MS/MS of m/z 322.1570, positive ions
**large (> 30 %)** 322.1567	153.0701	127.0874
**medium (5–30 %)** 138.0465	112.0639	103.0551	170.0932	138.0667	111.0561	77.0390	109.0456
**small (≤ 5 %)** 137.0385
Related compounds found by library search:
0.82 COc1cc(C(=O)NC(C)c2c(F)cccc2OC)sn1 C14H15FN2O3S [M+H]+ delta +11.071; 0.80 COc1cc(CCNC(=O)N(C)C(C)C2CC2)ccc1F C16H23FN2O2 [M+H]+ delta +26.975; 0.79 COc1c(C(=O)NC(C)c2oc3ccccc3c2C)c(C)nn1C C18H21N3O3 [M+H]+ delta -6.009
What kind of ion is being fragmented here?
[M+H]+
What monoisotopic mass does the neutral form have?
321.1489
Molecular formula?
C16H20FN3O3
What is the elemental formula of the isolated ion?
C16H21FN3O3+
Write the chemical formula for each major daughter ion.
138.0667 C6H8N3O+, 127.0874 C6H11N2O+, 112.0639 C5H8N2O+
Notable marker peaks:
109.0456 = fluorobenzyl; 77.0390 = phenyl
Hydrogen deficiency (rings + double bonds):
8
Predicted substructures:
amide; methoxy; benzene ring; pyrazole; aryl fluoride
Give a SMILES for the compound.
COc1ccc(F)cc1C(C)NC(=O)c1c(C)nn(C)c1OC
Which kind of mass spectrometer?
Bruker timsTOF Pro 2
Which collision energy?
stepped 20/40/60 eV
CCS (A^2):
176.7
